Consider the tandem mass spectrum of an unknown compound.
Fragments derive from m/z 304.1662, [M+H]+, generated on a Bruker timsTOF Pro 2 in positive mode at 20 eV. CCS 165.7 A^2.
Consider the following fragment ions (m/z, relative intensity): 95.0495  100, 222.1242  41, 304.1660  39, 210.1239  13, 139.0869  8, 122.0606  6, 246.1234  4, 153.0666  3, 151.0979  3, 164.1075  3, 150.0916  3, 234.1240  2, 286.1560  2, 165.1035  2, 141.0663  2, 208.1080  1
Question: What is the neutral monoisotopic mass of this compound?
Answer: 303.1583
Question: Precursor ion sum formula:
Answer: C16H22N3O3+
Question: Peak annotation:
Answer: 222.1242 C11H16N3O2+; 210.1239 C10H16N3O2+; 95.0495 C6H7O+
Question: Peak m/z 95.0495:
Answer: C6H7O+
Question: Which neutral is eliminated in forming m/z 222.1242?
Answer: C5H6O
Question: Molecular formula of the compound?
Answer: C16H21N3O3
Question: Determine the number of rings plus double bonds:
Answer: 8
Question: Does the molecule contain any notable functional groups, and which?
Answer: tertiary amine; furan; pyrimidine
Question: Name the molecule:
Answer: 6-({cyclopropyl[(5-methylfuran-2-yl)methyl]amino}methyl)-1,3-dimethyl-1,2,3,4-tetrahydropyrimidine-2,4-dione
Question: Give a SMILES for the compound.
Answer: Cc1ccc(CN(Cc2cc(=O)n(C)c(=O)n2C)C2CC2)o1
